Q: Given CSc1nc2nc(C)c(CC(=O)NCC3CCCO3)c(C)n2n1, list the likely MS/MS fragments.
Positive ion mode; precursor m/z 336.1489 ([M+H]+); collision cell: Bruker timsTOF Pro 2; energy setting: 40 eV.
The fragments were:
155.039 41
160.075 53
161.082 349 C8H9N4+
162.090 151
188.070 53
189.078 58 C9H9N4O+
204.088 115 C9H10N5O+
207.070 999 C9H11N4S+
235.065 423 C10H11N4OS+
246.137 43 C12H16N5O+
290.161 43 C14H20N5O2+
336.149 565 C15H22N5O2S+
Ion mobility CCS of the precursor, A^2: 183.3
